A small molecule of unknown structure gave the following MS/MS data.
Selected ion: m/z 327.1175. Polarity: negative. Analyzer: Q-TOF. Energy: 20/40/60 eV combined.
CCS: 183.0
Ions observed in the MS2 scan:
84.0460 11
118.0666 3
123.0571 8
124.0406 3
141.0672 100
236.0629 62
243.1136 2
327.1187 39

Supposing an [M-H]- ion, M works out to 327.1175 + 1.0073 = 328.1248 Da.
Elemental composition C18H20N2O2S (+0.7 ppm, RDBE 10), picked from 59 formulas within 10 ppm.
Fragment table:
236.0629 C11H12N2O2S-, loss of C7H7
141.0672 C6H9N2O2-, loss of C12H10S
123.0571 C6H7N2O-, loss of C12H12OS
84.0460 C4H6NO-, loss of C14H13NOS
Substructures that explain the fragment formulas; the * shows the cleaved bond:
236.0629 *C(NC(=O)CNC(=O)C1CC1)c1cccs1
141.0672 *NC(=O)CNC(=O)C1CC1
84.0460 *NC(=O)C1CC1
All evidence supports C18H20N2O2S with the connectivity O=C(CNC(=O)C1CC1)NC(Cc1ccccc1)c1cccs1.
